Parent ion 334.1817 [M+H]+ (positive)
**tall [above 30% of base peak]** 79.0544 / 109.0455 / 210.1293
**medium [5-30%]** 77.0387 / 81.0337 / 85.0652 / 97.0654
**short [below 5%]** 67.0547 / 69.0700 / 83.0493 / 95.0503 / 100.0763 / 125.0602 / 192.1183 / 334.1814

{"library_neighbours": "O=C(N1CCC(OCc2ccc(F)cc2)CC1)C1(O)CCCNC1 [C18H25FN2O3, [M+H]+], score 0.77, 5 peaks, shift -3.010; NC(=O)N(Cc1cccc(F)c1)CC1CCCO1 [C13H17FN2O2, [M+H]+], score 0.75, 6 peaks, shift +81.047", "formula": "C19H24FNO3", "diagnostic_ions": "109.0455 = fluorobenzyl; 77.0387 = phenyl", "rdbe": "8", "smiles": "O=C(C1CC2CCC1O2)N(Cc1cccc(F)c1)CC1CCCO1", "name": "N-[(3-fluorophenyl)methyl]-N-[(oxolan-2-yl)methyl]-7-oxabicyclo[2.2.1]heptane-2-carboxamide", "instrument": "Bruker timsTOF Pro 2", "collision_energy": "40 eV", "ccs": "177.4"}
